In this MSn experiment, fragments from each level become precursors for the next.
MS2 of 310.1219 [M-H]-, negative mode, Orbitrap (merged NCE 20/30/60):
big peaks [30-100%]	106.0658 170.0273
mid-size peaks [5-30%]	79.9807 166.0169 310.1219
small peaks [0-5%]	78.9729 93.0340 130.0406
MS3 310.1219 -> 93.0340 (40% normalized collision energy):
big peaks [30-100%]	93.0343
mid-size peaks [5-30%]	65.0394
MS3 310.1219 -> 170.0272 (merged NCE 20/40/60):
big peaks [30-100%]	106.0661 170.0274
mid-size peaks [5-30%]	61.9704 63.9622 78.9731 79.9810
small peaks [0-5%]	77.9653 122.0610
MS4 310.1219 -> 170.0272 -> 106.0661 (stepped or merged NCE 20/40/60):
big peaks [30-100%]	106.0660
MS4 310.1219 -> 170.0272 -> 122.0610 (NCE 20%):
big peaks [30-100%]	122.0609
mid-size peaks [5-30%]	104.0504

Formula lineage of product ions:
C14H20N3O3S- -(C7H12N2O)-> C7H8NO2S- -(OS)-> C7H8NO-
Formula: C14H21N3O3S
Smiles: C1CCCN(NC(=O)NS(=O)(=O)c2ccc(C)cc2)CC1
Name: tolazamide
